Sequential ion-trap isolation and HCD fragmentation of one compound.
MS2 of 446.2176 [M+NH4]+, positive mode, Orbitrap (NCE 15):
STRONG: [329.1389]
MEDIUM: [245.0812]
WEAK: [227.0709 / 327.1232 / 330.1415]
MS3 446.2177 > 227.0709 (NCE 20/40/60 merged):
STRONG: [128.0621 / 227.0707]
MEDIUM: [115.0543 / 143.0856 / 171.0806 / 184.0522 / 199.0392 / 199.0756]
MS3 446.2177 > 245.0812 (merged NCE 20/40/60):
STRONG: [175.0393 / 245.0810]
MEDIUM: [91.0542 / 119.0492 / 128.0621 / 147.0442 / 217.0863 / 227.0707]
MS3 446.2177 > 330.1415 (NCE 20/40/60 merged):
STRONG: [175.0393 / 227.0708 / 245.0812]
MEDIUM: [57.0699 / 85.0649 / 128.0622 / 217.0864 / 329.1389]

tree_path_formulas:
C24H32NO7+ -(C10H21NO4)-> C14H11O3+
C24H32NO7+ -(C10H19NO3)-> C14H13O4+
FORMULA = C24H28O7
SMILES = CC(C)=CC(=O)OC1c2c(ccc3ccc(=O)oc23)OC(C)(C)C1OC(=O)CC(C)C
NAME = [8,8-dimethyl-10-(3-methylbut-2-enoyloxy)-2-oxo-9,10-dihydropyrano[2,3-f]chromen-9-yl] 3-methylbutanoate
